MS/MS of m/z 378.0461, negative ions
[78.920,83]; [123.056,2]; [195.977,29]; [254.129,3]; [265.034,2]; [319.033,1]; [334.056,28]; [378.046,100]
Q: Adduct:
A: [M-H]-
Q: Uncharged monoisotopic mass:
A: 379.0532
Q: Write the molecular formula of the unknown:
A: C16H18BrN3O3
Q: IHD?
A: 9
Q: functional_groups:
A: carboxylic acid, tertiary amine, benzene ring, piperidine, aryl bromide
Q: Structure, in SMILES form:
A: Cc1noc(C2CCN(Cc3ccc(C(=O)O)cc3Br)CC2)n1
Q: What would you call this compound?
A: 3-bromo-4-{[4-(3-methyl-1,2,4-oxadiazol-5-yl)piperidin-1-yl]methyl}benzoic acid
Q: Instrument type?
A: Bruker timsTOF Pro 2
Q: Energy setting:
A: 20/40/60 eV combined
Q: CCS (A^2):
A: 193.3
